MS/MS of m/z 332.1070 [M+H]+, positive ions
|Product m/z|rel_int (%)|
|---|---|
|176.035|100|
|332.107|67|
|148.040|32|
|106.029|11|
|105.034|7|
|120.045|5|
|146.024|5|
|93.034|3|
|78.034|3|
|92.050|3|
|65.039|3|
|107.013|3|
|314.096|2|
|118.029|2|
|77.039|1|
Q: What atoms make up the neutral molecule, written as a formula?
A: C16H17N3O3S
Q: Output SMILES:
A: CC(C)(C)c1csc(NC(=O)c2cccc3c2OCC(=O)N3)n1
Q: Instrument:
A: Bruker timsTOF Pro 2
Q: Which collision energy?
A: stepped 20/40/60 eV
Q: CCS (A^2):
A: 179.5
